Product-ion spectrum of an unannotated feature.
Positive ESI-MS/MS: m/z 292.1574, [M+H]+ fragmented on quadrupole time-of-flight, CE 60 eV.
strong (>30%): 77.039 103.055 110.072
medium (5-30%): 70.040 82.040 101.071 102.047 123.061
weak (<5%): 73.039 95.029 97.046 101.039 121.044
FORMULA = C14H18FN5O
SMILES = CC(NC(=O)NCCCn1cncn1)c1ccccc1F
